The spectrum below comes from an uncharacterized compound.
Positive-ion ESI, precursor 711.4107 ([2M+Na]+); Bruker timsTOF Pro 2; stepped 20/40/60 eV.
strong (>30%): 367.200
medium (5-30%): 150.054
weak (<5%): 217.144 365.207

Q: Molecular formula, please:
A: C20H28N2O3
Q: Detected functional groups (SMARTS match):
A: carboxylic acid; amide; tertiary amine; benzene ring; pyrrolidine
Q: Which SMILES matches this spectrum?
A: O=C(CN1CCCC1C(=O)O)NCC1(c2ccccc2)CCCCC1
